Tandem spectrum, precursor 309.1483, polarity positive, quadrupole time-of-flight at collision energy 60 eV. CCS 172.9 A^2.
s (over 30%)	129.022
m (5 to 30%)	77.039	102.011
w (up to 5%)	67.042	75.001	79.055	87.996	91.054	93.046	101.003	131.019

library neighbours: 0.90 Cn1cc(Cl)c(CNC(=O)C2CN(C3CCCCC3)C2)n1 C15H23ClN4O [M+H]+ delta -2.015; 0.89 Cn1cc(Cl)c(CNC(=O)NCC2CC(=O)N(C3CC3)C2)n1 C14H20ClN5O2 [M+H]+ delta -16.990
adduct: [M+H]+
formula: C15H21ClN4O
fragments: 129.022 C5H6ClN2+; 91.054 C7H7+; 77.039 C6H5+
smiles: Cn1cc(Cl)c(CNC(=O)N2CC(C3CC3)C2C2CC2)n1
name: N-[(4-chloro-1-methyl-1H-pyrazol-3-yl)methyl]-2,3-dicyclopropylazetidine-1-carboxamide
